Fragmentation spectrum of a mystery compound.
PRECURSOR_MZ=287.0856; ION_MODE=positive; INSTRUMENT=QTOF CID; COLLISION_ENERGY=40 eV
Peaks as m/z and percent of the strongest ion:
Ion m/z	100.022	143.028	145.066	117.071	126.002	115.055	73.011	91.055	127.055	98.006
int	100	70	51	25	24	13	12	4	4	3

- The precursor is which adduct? [M+H]+
- Determine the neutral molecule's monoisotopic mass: 286.0776
- The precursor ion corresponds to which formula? C15H15N2O2S+
- Annotate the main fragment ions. 145.066 C10H9O+, 143.028 C5H7N2OS+, 126.002 C5H4NOS+, 117.071 C9H9+, 100.022 C4H6NS+
- The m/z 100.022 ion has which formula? C4H6NS+
- Interpret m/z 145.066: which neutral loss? C5H6N2OS
- What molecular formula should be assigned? C15H14N2O2S
- Double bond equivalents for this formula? 10
- Annotated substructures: amide; benzene ring; furan; thiazole
- Propose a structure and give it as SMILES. Cc1ncsc1C(=O)NC(C)c1cc2ccccc2o1
- Name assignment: N-[(1S)-1-(1-benzofuran-2-yl)ethyl]-4-methyl-1,3-thiazole-5-carboxamide
